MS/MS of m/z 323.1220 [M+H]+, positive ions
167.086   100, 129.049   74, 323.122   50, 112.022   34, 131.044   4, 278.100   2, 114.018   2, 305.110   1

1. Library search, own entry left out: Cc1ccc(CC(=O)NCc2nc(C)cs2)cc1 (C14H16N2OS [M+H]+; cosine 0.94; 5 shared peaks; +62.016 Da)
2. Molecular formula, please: C19H18N2OS
3. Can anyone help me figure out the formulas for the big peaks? 167.086 C13H11+; 129.049 C5H9N2S+; 112.022 C5H6NS+
4. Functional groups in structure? amide; benzene ring; thiazole
5. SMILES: Cc1csc(CNC(=O)C(c2ccccc2)c2ccccc2)n1
6. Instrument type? Bruker timsTOF Pro 2
7. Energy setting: 20 eV
8. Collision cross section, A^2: 178.2
